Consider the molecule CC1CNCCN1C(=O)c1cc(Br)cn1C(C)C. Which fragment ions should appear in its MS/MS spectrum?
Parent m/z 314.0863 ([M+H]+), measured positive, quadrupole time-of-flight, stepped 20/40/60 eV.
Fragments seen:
# 30-100%
171.940 [C5H3BrNO+]; 213.987 [C8H9BrNO+]
# 5-30%
143.945 [C4H3BrN+]; 314.087 [C13H21BrN3O+]
# 0-5%
92.934; 116.934
